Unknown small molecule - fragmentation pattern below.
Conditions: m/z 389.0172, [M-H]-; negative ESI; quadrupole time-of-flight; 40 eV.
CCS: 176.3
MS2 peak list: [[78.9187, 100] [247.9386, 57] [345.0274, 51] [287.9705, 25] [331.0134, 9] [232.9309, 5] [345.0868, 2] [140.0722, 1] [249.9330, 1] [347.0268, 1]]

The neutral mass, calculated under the [M-H]- assumption, is 389.0172 + 1.0073 = 390.0245 Da.
Allowing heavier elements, C14H19BrN2O4S fits at -1.1 ppm (RDBE 6).
With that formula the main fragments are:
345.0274 C13H18BrN2O2S-, loss of carbon dioxide (CO2)
331.0134 C12H16BrN2O2S-, loss of C2H2O2
287.9705 C10H11BrNO2S-, loss of C4H7NO2
247.9386 C7H7BrNO2S-, loss of C7H11NO2
78.9187 Br-, loss of C14H18N2O4S; bromide
Fragment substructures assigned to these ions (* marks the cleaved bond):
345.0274 *CN1CCC(NS(=O)(=O)c2cc(C)cc(Br)c2)CC1
331.0134 *N1CCC(NS(=O)(=O)c2cc(C)cc(Br)c2)CC1
247.9386 *NS(=O)(=O)c1cc(C)cc(Br)c1
Everything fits Cc1cc(Br)cc(S(=O)(=O)NC2CCN(CC(=O)O)CC2)c1, a C14H19BrN2O4S molecule.
